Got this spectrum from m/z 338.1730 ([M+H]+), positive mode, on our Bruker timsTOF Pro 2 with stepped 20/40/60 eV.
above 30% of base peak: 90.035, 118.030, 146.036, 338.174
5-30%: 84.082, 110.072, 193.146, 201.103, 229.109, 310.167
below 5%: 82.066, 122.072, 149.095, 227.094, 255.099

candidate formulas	C17H19N7O (+1.8 ppm), C19H28ClNS (+7.8 ppm), C14H29ClN3O2P (-8.5 ppm); 39 CHNOPSFCl formulas within 10 ppm
formula	C17H19N7O
precursor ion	C17H20N7O+
diagnostic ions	84.082 = tetrahydropyridinium (piperidine type)
smiles	N1(C(=O)c2ccc3[nH]nnc3c2)CCC(N(C)c2cccnn2)CC1
name	N-[1-(1H-1,2,3-benzotriazole-5-carbonyl)piperidin-4-yl]-N-methylpyridazin-3-amine
